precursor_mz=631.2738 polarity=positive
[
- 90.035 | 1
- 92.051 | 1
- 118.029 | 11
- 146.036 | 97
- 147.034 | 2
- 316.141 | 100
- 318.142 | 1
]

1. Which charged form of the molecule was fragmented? [2M+H]+
2. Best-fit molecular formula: C15H17N5O3
3. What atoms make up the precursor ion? C30H35N10O6+
4. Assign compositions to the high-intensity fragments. 316.141 C15H18N5O3+, 146.036 C7H4N3O+
5. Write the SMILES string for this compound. CCCN(C(=O)c1ccc2[nH]nnc2c1)C1CC(=O)N(C)C1=O
6. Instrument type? Bruker timsTOF Pro 2
7. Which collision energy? 20/40/60 eV combined
8. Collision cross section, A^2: 244.6
